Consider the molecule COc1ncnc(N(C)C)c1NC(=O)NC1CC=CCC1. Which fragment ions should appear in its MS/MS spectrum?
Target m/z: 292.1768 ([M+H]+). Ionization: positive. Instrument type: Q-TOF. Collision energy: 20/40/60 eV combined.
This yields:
TALL:
154.086 169.109 [C7H13N4O+] 195.089 [C8H11N4O2+]
MEDIUM:
125.059 126.066 [C5H8N3O+] 139.062 [C5H7N4O+] 151.062 [C6H7N4O+] 180.065 [C7H8N4O2+] 292.178 [C14H22N5O2+]
SHORT:
79.055 [C6H7+] 81.070 [C6H9+] 96.056 [C4H6N3+] 97.064 151.038 [C6H5N3O2+] 167.093 [C7H11N4O+]
Ion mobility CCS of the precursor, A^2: 171.8
